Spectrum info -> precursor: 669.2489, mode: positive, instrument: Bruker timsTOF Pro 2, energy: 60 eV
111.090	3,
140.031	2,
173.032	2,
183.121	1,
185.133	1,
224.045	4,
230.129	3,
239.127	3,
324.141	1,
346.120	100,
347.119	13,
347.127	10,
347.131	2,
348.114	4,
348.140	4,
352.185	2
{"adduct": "[2M+Na]+", "formula": "C15H21N3O3S", "smiles": "Cc1nn(C)c(C)c1S(=O)(=O)NCC(O)Cc1ccccc1"}
